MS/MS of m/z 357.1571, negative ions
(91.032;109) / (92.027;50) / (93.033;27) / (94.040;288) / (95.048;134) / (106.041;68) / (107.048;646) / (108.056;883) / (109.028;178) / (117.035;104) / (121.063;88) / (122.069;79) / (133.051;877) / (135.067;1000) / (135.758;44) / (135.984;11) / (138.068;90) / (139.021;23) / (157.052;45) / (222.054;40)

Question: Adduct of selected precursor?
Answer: [M-H]-
Question: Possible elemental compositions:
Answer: C18H22N4O4 (+0.8 ppm), C14H30O8S (-4.9 ppm), C17H25F2N2O2P (+6.2 ppm), C10H27ClN8O2S (-6.3 ppm), C15H32ClO5P (-9.0 ppm); 67 CHNOPSFCl formulas within 10 ppm
Question: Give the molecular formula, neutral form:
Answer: C18H22N4O4
Question: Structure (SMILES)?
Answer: O1COc2cc(C(C)(C)C(=O)N3CC(OC)C(c4c[nH]nn4)C3)ccc21
Question: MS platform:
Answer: Bruker timsTOF Pro 2
Question: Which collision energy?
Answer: 60 eV
Question: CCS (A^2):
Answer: 191.3
